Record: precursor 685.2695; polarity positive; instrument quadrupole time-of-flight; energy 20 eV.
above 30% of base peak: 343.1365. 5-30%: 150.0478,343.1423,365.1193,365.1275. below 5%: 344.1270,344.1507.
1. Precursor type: [2M+H]+
2. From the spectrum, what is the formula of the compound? C15H17F3N4O2
3. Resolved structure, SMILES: CC(C)(CNC(=O)NCc1nc(C(F)F)no1)c1ccc(F)cc1
